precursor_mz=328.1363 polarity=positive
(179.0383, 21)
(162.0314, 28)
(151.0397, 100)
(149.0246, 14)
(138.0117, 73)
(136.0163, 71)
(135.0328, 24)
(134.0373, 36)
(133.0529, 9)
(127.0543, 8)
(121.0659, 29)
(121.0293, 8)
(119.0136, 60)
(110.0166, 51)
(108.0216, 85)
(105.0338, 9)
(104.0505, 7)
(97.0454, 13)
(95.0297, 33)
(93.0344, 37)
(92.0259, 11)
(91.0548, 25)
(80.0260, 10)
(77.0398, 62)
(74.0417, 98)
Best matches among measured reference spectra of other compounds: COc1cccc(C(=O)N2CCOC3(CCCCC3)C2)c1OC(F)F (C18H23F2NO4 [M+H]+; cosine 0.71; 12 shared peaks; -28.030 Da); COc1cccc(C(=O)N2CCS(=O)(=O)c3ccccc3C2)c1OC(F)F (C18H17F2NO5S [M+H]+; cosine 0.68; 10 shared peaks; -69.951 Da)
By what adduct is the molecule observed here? [M+H]+
Formula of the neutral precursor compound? C16H19F2NO4
Precursor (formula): C16H20F2NO4+
Peak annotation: 162.0314 C9H6O3+; 138.0117 C7H3FO2+; 105.0338 C7H5O+; 92.0259 C6H4O+; 80.0260 C5H4O+
Detected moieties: amide, methoxy, benzene ring, morpholine
Structural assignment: N1(C(=O)c2cccc(OC)c2OC(F)F)CCOC2(CCC2)C1
Instrument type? Bruker timsTOF Pro 2
Energy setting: 60 eV
CCS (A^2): 167.5
